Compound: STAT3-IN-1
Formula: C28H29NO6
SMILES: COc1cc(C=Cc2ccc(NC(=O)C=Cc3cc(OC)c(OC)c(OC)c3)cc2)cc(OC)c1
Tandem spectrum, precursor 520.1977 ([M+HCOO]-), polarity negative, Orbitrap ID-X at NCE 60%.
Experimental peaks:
133.0290 -> I=22 (C8H5O2-)
148.0162 -> I=77
163.0396 -> I=58
239.0936 -> I=21
385.1299 -> I=22
400.1182 -> I=49
413.1237 -> I=17
428.1125 -> I=100
443.1367 -> I=57 (C26H21NO6-)
